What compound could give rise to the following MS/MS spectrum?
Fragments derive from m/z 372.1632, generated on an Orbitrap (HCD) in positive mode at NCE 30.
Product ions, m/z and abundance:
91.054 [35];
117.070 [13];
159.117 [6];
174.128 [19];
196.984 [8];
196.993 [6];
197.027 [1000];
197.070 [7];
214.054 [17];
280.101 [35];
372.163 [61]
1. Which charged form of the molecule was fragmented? [M+H]+
2. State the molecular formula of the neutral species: C21H25NO3S
3. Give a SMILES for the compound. Cc1ccc(S(C)(=O)=O)cc1C(=O)N1CCCCC1Cc1ccccc1
